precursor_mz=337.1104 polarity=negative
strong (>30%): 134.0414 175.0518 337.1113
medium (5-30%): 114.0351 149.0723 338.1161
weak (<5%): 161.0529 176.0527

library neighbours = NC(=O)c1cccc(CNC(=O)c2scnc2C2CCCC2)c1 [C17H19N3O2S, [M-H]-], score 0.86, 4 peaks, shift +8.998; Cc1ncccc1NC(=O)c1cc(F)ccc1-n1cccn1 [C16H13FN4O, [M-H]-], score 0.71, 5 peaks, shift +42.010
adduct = [M-H]-
formula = C18H15FN4O2
smiles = Cc1ccc(C(N)=O)cc1NC(=O)c1cc(F)ccc1-n1cccn1
name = N-(5-carbamoyl-2-methylphenyl)-5-fluoro-2-(1H-pyrazol-1-yl)benzamide
instrument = Bruker timsTOF Pro 2
collision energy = stepped 20/40/60 eV
ccs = 179.0
